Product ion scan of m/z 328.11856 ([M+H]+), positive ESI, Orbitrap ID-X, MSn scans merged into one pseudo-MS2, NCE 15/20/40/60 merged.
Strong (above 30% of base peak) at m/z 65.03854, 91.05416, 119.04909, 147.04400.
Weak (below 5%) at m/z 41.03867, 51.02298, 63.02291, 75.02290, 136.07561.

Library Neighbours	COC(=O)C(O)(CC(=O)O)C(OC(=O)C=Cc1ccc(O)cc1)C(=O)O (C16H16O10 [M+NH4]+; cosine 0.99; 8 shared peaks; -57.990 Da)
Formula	C18H17NO5
Precursor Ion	C18H18NO5+
Fragments	147.04400 C9H7O2+, 119.04909 C8H7O+, 91.05416 C7H7+, 65.03854 C5H5+
Class	Organic acids and derivatives > Carboxylic acids and derivatives > Amino acids, peptides, and analogues
Name	(2S)-3-(4-hydroxyphenyl)-2-[3-(4-hydroxyphenyl)prop-2-enamido]propanoic acid
Smiles	O=C(C=Cc1ccc(O)cc1)NC(Cc1ccc(O)cc1)C(=O)O
Reported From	Theobroma cacao, Allium atroviolaceum
